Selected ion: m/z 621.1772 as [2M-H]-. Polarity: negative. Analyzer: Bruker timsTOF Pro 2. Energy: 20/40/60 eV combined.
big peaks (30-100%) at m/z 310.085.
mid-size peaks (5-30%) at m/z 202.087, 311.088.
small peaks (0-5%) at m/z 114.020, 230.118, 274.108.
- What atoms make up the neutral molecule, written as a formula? C15H18ClNO4
- Structure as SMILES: CC(NC(=O)C1(c2ccccc2Cl)CCOCC1)C(=O)O
- Name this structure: (2S)-2-{[4-(2-chlorophenyl)oxan-4-yl]formamido}propanoic acid
